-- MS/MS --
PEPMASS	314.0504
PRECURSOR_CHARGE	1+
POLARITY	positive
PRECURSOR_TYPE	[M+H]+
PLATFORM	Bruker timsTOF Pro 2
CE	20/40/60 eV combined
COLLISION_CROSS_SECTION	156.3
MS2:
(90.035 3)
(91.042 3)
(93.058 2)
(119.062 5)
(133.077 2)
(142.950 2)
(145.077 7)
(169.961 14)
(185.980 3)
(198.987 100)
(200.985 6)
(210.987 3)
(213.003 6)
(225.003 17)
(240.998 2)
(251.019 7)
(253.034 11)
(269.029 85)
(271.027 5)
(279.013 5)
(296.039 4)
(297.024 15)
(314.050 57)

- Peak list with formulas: 297.024 C12H14BrN2O2+, 269.029 C11H14BrN2O+, 225.003 C9H10BrN2+, 198.987 C7H8BrN2+, 169.961 C6H5BrN+
- Assign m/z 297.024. C12H14BrN2O2+
- Formula: C12H16BrN3O2
- Proposed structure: O=C(N)C1(O)CCCN(c2ncc(C)cc2Br)C1
